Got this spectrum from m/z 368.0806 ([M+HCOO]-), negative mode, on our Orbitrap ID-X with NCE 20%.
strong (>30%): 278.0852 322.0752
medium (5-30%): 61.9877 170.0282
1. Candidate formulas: C15H17NO5S (-1.1 ppm), C9H20Cl2FN3O4 (+2.8 ppm), C7H16ClF2N5O5 (+4.9 ppm); 31 CHNOPSFCl formulas within 5 ppm
2. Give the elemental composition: C15H17NO5S
3. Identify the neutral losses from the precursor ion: CH2O2 (formic acid from the adduct) to 322.0752
4. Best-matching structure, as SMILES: C1=CC(CC(=O)Nc2cc(C(=O)O)cc(S(C)(=O)=O)c2)CC1
